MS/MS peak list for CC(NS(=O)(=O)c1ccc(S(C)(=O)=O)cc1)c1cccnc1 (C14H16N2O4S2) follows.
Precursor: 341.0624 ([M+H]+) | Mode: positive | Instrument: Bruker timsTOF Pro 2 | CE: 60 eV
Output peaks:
77.040 5 C6H5+
78.035 6 C5H4N+
79.042 41 C5H5N+
80.050 31 C5H6N+
104.050 3 C7H6N+
106.066 40 C7H8N+
107.061 100 C6H7N2+
121.077 19 C7H9N2+
262.078 5 C13H14N2O2S+
Collision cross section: 166.7
